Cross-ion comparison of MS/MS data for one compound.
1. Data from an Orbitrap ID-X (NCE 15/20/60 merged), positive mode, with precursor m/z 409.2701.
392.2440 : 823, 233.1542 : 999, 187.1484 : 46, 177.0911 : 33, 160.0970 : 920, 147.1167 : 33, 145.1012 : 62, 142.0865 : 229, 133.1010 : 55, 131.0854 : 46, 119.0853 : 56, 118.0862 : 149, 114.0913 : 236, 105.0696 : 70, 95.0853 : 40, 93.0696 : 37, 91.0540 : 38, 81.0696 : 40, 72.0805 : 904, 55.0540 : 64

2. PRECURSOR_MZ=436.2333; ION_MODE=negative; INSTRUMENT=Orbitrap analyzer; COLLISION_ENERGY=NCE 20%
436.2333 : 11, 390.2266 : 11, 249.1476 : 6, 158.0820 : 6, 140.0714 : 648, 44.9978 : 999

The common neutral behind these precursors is 391.2363 from 409.2701 as [M+NH4]+, 391.2351 from 436.2333 as [M+HCOO]-.
Which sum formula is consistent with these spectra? C22H33NO5
Top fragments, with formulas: from the [M+HCOO]- precursor, 140.0714 C7H10NO2-; 44.9978 CHO2-
Molecule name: Berkedrimane A
Structure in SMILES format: CC(=O)NC(C(=O)OC1CCC(C)(C)C2CC=C3C(=O)OCC3C12C)C(C)C
Anyone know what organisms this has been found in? Penicillium solitum
